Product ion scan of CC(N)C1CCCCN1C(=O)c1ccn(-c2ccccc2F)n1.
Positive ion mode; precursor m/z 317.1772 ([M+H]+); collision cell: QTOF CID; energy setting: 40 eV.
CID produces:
```
mz=84.081 | y=4 | ann=C5H10N+
mz=95.086 | y=16 | ann=C7H11+
mz=112.112 | y=29 | ann=C7H14N+
mz=134.041 | y=3
mz=189.046 | y=100 | ann=C10H6FN2O+
mz=299.168 | y=16 | ann=C17H20FN4+
mz=300.156 | y=15
```
CCS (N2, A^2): 180.5
